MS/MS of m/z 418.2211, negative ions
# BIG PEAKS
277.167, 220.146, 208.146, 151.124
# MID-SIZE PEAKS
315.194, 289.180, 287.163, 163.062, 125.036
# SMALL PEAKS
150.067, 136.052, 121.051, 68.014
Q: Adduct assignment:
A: [M+HCOO]-
Q: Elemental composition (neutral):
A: C18H27N7O2
Q: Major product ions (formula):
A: 315.194 C16H23N6O-; 287.163 C14H19N6O-; 277.167 C14H21N4O2-; 220.146 C12H18N3O-; 208.146 C11H18N3O-; 163.062 C7H7N4O-; 151.124 C9H15N2-; 125.036 C5H5N2O2-
Q: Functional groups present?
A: amide; pyrazole
Q: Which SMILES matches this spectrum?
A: CCC(CC)n1nc(C(=O)N2Cc3nnc(C)n3CC2C(=O)NC)cc1C
Q: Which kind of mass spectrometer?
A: Bruker timsTOF Pro 2
Q: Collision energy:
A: 40 eV
Q: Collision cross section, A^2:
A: 199.3
